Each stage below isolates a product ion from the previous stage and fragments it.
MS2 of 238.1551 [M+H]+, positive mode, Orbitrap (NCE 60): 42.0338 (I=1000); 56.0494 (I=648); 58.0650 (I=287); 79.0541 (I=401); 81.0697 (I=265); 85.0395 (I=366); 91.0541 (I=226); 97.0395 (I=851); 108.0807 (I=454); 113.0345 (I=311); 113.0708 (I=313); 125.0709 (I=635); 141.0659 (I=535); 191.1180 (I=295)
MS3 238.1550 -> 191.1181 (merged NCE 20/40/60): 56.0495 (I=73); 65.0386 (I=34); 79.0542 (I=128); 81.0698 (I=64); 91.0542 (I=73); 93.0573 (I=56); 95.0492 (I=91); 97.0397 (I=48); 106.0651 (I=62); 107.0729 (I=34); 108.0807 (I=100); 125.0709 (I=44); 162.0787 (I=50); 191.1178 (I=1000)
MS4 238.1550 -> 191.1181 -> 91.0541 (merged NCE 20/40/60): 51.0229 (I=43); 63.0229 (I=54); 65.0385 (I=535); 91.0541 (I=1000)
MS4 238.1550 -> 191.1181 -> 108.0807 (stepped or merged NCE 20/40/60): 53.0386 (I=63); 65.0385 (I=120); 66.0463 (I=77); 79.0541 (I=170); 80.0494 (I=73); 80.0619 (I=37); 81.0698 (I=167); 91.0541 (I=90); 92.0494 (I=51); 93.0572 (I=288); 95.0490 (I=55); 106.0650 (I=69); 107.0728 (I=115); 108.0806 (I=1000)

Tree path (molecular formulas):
C12H20N3O2+ -(CH5NO)-> C11H15N2O+ -(C4H8N2O)-> C7H7+
C12H20N3O2+ -(CH5NO)-> C11H15N2O+ -(C4H5NO)-> C7H10N+
Formula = C12H19N3O2
Smiles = CCn1cc2c(n1)C(O)CC1(CCNCC1)O2
